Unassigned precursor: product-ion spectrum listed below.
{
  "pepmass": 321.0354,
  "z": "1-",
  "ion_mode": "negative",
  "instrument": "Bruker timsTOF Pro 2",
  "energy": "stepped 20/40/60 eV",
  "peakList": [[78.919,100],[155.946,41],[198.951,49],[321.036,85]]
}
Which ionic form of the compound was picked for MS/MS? [M-H]-. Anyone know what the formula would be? C13H15BrN4O. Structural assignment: Cc1nn(C)c(C)c1CNC(=O)c1cncc(Br)c1.
